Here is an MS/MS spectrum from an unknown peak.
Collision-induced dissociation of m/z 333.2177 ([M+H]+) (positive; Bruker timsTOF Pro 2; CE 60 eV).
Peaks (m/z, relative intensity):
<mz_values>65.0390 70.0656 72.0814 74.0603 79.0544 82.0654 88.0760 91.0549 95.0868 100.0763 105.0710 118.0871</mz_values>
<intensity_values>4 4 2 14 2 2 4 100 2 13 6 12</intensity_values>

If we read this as [M+H]+, the neutral should be 333.2177 - 1.0073 = 332.2104 Da.
A 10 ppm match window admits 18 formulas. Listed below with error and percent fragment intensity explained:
C12H28N8OS -0.8 ppm, 100%
C19H28N2O3 +1.3 ppm, 100%
C13H29N6O2P +4.4 ppm, 100%
C12H25FN8O2 +5.9 ppm, 100%
C15H24N8O +9.4 ppm, 100%
Peak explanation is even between C19H28N2O3 and C15H24N8O. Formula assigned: C19H28N2O3 (+1.3 ppm, RDBE 7).
Main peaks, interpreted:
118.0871 C5H12NO2+, loss of C14H17NO
105.0710 C8H9+, loss of C11H20N2O3
100.0763 C5H10NO+, loss of C14H19NO2; methylene-morpholinium
91.0549 C7H7+, loss of C12H22N2O3; benzyl/tropylium
88.0760 C4H10NO+, loss of C15H19NO2
74.0603 C3H8NO+, loss of C16H21NO2
65.0390 C5H5+, loss of C14H24N2O3
Best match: N-(1-cyclopentyl-2-phenylethyl)-2-(hydroxymethyl)morpholine-4-carboxamide (C19H28N2O3), SMILES C1CCC(C(Cc2ccccc2)NC(=O)N2CCOC(CO)C2)C1
